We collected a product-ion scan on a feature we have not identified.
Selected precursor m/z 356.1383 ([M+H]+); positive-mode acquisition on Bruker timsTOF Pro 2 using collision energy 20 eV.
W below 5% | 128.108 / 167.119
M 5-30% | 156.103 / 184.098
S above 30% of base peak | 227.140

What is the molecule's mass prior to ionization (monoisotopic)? 355.1299
Major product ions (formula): 227.140 C11H19N2O3+, 184.098 C9H14NO3+, 156.103 C8H14NO2+, 128.108 C7H14NO+
Chemical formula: C16H22ClN3O4
Connectivity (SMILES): COC1CCCCN(CC(=O)NCCOc2ncccc2Cl)C1=O
